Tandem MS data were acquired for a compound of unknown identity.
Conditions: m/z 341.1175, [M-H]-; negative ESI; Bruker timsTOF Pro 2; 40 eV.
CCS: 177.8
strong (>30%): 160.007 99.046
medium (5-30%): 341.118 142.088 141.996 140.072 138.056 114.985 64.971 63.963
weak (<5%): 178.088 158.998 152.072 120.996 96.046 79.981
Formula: C15H22N2O5S
Name: N-[(furan-2-yl)methyl]-1-[4-(2-methylcyclopropanecarbonyl)morpholin-2-yl]methanesulfonamide
Smiles: CC1CC1C(=O)N1CCOC(CS(=O)(=O)NCc2ccco2)C1
